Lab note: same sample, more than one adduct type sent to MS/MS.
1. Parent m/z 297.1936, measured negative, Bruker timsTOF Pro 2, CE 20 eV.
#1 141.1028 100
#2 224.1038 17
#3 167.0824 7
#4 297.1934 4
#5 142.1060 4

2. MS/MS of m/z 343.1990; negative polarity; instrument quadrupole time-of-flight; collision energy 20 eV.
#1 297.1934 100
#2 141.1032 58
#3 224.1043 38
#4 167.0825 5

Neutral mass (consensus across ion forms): 298.2009 from 297.1936 as [M-H]-; 298.2008 from 343.1990 as [M+HCOO]-
Formula	C14H26N4O3
Fragments	from the [M+HCOO]- precursor, 297.1934 C14H25N4O3-, 224.1043 C10H14N3O3-, 167.0825 C8H11N2O2-, 141.1032 C7H13N2O-
Smiles	CCN(CC)C(=O)CNC(=O)NCC(=O)NC1CCCC1
